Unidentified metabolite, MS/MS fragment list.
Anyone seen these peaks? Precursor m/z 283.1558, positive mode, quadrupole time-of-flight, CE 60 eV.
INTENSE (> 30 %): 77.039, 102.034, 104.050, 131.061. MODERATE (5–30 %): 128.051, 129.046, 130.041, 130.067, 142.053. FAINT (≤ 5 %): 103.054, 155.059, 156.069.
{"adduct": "[M+H]+", "formula": "C16H18N4O", "smiles": "CC(C)(C)c1noc(C2CN(c3ccccc3C#N)C2)n1"}
